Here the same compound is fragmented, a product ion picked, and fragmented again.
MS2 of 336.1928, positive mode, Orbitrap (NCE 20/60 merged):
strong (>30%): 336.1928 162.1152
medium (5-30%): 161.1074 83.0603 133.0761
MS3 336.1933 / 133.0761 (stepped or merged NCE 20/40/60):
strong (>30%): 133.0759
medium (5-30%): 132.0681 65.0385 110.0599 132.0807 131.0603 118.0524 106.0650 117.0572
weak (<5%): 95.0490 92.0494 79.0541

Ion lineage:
C18H22N7+, minus C10H13N5 gives C8H9N2+
Which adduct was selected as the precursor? [M+H]+. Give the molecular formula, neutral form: C18H21N7. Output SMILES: Cc1nccn1-c1cc(NCc2ccnc(N3CCCC3)c2)ncn1. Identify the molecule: 6-(2-methyl-1H-imidazol-1-yl)-N-{[2-(pyrrolidin-1-yl)pyridin-4-yl]methyl}pyrimidin-4-amine.
